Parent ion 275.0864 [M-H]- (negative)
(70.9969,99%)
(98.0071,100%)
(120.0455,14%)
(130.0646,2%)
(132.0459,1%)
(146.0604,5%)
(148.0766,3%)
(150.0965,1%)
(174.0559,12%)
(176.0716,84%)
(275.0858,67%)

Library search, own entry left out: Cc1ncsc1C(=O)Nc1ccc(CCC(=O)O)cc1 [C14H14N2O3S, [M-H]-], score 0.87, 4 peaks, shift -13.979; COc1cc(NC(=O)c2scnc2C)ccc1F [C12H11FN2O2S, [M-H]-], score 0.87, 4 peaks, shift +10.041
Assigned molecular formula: C14H16N2O2S
Assigned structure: Cc1ncsc1C(=O)Nc1cccc(CCCO)c1
Instrument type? Bruker timsTOF Pro 2
Energy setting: 20/40/60 eV combined
CCS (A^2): 165.5
